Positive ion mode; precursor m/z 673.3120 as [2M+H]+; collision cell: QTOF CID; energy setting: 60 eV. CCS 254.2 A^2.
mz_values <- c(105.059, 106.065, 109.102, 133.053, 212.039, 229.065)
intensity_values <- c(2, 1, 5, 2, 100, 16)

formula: C17H24N2O3S
smiles: Cc1ccc(C(=O)NC2CC23CCCCC3)cc1NS(C)(=O)=O
name: 3-methanesulfonamido-4-methyl-N-{spiro[2.5]octan-1-yl}benzamide
